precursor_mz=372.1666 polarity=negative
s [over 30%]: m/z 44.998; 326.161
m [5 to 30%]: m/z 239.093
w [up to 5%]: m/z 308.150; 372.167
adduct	[M+HCOO]-
formula	C17H21N5O2
neutral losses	CH2O2 (formic acid from the adduct) to 326.161
smiles	Cc1cccc(-c2nc3nc(C)cc(N(CCO)CCO)n3n2)c1
name	2-[(2-HYDROXYETHYL)[5-METHYL-2-(3-METHYLPHENYL)-[1,2,4]TRIAZOLO[1,5-A]PYRIMIDIN-7-YL]AMINO]ETHAN-1-OL
instrument	Orbitrap ID-X
collision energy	NCE 15
